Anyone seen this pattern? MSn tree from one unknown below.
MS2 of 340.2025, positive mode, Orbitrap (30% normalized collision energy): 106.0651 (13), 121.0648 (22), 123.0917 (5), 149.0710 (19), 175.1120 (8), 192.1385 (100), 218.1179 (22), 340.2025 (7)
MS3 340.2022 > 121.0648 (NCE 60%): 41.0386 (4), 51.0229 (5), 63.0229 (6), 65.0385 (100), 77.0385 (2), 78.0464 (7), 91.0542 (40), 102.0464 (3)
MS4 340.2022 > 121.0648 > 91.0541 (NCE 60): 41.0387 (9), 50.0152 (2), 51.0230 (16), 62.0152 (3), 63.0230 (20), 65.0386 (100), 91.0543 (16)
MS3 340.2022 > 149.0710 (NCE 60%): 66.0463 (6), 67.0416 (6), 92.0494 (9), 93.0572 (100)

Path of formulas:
C20H26N3O2+ -(C12H17N3O)-> C8H9O+ -(CH2O)-> C7H7+
C20H26N3O2+ -(C12H17NO)-> C8H9N2O+
{"adduct": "[M+H]+", "formula": "C20H25N3O2", "smiles": "COc1ccccc1CC1CCCN1C(=O)NCCc1cccnc1"}
